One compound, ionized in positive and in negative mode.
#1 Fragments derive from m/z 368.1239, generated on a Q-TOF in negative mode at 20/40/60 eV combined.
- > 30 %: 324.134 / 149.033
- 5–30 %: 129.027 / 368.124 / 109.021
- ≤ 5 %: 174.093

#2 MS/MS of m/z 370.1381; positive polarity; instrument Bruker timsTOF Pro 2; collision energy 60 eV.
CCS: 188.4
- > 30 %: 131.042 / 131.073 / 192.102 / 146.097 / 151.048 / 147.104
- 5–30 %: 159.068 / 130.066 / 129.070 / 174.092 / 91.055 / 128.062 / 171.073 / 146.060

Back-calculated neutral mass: 369.1312 from 368.1239 as [M-H]-; 369.1308 from 370.1381 as [M+H]+.
Neutral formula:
C17H18F3N3O3
Dominant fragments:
from the [M-H]- precursor, 324.134 C16H17F3N3O-, 174.093 C11H12NO-, 149.033 C5H4F3N2-, 129.027 C5H3F2N2-, 109.021 C5H2FN2-
Write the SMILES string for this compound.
Cc1cn(C(C)(C)C(=O)Nc2cccc(CC(=O)O)c2)nc1C(F)(F)F
